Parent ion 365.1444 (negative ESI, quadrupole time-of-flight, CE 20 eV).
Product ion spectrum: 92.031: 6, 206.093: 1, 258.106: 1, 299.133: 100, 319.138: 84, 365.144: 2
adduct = [M+HCOO]-
neutral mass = 320.1460
precursor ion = C14H20F3N4O4-
formula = C13H19F3N4O2
smiles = Cc1c(C2OCCC2NC(=O)NC(C)C(F)(F)F)cnn1C
